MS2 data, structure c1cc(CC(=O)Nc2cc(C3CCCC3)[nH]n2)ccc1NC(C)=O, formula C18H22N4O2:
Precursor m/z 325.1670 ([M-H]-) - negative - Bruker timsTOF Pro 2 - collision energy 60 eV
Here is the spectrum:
#ProductMz  rel. int. (%)
176.083  100
147.044  23
131.037  21
134.036  16
121.028  15
150.105  9
122.036  2
103.041  2
